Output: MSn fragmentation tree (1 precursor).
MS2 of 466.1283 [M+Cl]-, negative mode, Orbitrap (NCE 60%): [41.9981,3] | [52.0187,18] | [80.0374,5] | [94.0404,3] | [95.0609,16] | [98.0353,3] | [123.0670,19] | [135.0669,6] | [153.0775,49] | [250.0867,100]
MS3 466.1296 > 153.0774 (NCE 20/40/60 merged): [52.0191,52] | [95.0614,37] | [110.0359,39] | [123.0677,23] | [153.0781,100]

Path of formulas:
C23H21ClN5O4- -(C17H12ClNO3)-> C6H9N4O-
Q: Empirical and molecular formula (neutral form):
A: C23H21N5O4
Q: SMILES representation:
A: COC(=O)c1cccc(C#Cc2cccc(NC(=O)N3CCn4nnc(CO)c4C3)c2)c1
